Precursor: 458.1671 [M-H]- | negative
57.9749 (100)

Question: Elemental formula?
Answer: C22H26FN5O3S
Question: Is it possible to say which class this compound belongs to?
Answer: Anilides
Question: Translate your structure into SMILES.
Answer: CC1CCN(C(=O)C2CCCN(C(=O)c3nnc(C(=O)Nc4ccc(F)cc4)s3)C2)CC1
Question: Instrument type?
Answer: Orbitrap ID-X
Question: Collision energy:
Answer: 60% (normalized)
